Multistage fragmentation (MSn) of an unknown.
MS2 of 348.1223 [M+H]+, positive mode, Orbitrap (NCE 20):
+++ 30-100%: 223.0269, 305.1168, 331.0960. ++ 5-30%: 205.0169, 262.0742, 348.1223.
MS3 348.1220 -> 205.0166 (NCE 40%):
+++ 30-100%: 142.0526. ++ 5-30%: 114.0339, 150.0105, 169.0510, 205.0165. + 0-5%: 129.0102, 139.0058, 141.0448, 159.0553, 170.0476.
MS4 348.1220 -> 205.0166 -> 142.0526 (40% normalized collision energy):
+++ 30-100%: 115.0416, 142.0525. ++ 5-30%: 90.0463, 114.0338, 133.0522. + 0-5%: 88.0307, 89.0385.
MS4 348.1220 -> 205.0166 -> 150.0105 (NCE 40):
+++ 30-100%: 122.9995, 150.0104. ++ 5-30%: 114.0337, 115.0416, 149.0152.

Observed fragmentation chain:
C16H19ClN5O2+ -(C6H13N3O)-> C10H6ClN2O+ -(CClO)-> C9H6N2+
C16H19ClN5O2+ -(C6H13N3O)-> C10H6ClN2O+ -(C2HNO)-> C8H5ClN+
Question: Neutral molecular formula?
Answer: C16H18ClN5O2
Question: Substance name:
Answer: 4-[1-(4-chlorophenyl)-1H-pyrazole-3-carbonyl]-1,4-diazepane-1-carboxamide
Question: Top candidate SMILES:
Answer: c1cn(-c2ccc(Cl)cc2)nc1C(=O)N1CCCN(C(N)=O)CC1
